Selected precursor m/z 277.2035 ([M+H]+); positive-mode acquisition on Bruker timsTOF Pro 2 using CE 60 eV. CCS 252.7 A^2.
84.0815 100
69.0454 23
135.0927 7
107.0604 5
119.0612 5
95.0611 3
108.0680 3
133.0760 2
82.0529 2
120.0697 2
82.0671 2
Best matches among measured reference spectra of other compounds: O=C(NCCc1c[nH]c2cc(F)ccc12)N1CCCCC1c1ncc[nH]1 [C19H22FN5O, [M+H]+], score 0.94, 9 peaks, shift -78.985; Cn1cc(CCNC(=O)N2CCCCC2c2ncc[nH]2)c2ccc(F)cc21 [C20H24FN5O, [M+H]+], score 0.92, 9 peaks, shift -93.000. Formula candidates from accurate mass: C14H29ClN2O (-2.2 ppm), C15H24N4O (+4.4 ppm), C15H32S2 (+6.1 ppm), C8H21FN10 (+10.0 ppm); 8 CHNOPSFCl formulas within 10 ppm. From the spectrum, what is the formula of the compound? C15H24N4O. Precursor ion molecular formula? C15H25N4O+. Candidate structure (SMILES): O=C(NC1CCCCC1)N1CCCCC1c1ncc[nH]1. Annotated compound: N-cyclohexyl-2-(1H-imidazol-2-yl)piperidine-1-carboxamide.
